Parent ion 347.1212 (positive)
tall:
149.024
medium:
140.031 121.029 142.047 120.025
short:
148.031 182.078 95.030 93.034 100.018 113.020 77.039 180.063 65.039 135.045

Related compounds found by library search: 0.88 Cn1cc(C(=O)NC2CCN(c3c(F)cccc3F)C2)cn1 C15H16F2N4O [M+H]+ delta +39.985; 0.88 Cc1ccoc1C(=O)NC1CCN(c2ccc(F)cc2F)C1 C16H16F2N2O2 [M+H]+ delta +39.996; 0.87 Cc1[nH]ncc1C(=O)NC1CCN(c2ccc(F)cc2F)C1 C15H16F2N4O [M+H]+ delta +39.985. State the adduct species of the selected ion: [M+H]+. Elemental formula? C18H16F2N2O3. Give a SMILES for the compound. O=C(NC1CCN(c2c(F)cccc2F)C1)c1cccc2c1OCO2. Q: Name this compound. N-[1-(2,6-difluorophenyl)pyrrolidin-3-yl]-1,3-dioxaindane-4-carboxamide. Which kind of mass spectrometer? Bruker timsTOF Pro 2. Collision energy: 60 eV. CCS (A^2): 176.3.
